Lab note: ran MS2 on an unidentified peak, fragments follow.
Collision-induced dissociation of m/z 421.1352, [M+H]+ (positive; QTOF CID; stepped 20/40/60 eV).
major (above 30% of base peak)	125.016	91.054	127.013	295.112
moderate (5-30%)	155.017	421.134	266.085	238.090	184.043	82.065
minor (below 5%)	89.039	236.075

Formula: C21H25ClN2O3S
Name: N-[(4-chlorophenyl)methyl]-N-methyl-1-(4-methylbenzenesulfonyl)piperidine-4-carboxamide
Smiles: Cc1ccc(S(=O)(=O)N2CCC(C(=O)N(C)Cc3ccc(Cl)cc3)CC2)cc1
